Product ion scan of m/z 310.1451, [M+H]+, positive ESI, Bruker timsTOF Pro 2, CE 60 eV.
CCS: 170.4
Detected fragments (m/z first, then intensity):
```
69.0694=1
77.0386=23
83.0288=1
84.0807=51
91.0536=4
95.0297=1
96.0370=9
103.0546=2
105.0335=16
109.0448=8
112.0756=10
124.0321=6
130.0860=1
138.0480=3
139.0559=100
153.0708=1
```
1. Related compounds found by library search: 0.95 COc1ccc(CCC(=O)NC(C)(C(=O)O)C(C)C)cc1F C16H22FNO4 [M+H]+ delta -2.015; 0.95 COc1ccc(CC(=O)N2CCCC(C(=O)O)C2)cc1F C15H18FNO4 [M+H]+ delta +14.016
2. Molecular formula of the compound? C16H20FNO4
3. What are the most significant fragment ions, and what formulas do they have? 139.0559 C8H8FO+; 124.0321 C7H5FO+; 112.0756 C6H10NO+; 109.0448 C7H6F+; 105.0335 C7H5O+; 96.0370 C6H5F+; 84.0807 C5H10N+; 77.0386 C6H5+
4. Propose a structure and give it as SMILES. c1(F)cc(CCC(=O)N2CCCC(C(=O)O)C2)ccc1OC
